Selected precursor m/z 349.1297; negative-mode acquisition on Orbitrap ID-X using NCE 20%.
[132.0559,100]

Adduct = [M-H]-
Formula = C19H18N4O3
Groups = amide, benzene ring, imidazole
Smiles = CCOc1ccccc1NC(=O)C1CC(=O)n2c(nc3ccccc32)N1
